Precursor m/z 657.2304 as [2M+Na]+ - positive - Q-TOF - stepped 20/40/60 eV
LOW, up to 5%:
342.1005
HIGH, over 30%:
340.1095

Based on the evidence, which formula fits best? C16H19N3O2S.
